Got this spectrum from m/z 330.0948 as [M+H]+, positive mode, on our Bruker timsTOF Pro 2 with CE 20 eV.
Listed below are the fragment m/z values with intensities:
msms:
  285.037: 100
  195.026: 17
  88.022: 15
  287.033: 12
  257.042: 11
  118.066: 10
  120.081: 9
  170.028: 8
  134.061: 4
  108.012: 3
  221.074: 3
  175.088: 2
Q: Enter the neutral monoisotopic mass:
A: 329.0868
Q: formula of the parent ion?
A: C13H20N3O3S2+
Q: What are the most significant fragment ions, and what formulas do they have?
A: 285.037 C11H13N2O3S2+, 257.042 C10H13N2O2S2+, 134.061 C8H8NO+, 120.081 C8H10N+, 118.066 C8H8N+, 108.012 C2H6NO2S+, 88.022 C3H6NS+
Q: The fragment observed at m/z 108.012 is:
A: C2H6NO2S+
Q: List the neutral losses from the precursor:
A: C2H7N (dimethylamine or ethylamine) to 285.037
Q: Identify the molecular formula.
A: C13H19N3O3S2
Q: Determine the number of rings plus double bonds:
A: 6
Q: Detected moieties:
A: amide, sulfonamide, thioether, benzene ring
Q: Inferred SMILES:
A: N(C)(C)S(=O)(=O)N1CSCC1C(=O)Nc1cccc(C)c1
